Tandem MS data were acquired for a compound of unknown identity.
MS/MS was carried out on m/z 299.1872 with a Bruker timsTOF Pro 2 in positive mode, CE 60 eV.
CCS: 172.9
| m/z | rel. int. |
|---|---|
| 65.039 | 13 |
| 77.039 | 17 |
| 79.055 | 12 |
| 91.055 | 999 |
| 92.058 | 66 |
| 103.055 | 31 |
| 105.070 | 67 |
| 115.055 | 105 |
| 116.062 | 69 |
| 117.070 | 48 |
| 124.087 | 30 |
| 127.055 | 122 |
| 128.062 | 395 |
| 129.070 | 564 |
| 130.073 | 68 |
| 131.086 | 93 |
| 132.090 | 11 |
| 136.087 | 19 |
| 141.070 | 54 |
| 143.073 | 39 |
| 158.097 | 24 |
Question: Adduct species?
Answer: [M+H]+
Question: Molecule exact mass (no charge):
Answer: 298.1794
Question: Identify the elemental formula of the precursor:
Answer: C17H23N4O+
Question: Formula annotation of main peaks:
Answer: 131.086 C10H11+; 129.070 C10H9+; 128.062 C10H8+; 127.055 C10H7+; 116.062 C9H8+; 115.055 C9H7+; 105.070 C8H9+; 91.055 C7H7+
Question: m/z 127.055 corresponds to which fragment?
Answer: C10H7+
Question: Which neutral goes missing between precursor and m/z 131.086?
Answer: C7H12N4O
Question: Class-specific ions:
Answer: 91.055 = benzyl/tropylium
Question: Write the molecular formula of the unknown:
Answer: C17H22N4O
Question: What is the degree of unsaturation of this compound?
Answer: 9
Question: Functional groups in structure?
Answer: alcohol; tertiary amine; benzene ring; pyrrolidine
Question: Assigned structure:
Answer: OC1CC(c2ccccc2)N(Cc2nnc3n2CCCC3)C1
